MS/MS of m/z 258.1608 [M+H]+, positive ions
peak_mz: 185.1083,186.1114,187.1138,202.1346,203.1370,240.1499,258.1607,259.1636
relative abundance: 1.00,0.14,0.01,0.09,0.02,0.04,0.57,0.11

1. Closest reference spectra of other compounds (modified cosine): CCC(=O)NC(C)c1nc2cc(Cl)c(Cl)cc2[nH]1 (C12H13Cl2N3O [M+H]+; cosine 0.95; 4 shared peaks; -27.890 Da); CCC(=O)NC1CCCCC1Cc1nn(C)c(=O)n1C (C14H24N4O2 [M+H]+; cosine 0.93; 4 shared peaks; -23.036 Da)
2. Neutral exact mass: 257.1528
3. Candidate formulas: C12H20FN3O2 (-1.7 ppm), C15H19N3O (+2.8 ppm), C9H21F2N3O3 (-6.1 ppm); 8 CHNOPSFCl formulas within 10 ppm
4. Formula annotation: C15H19N3O
5. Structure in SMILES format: C=CCn1c(CCNC(=O)CC)nc2ccccc21
6. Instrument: Bruker timsTOF Pro 2
7. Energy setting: 20 eV
8. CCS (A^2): 158.8
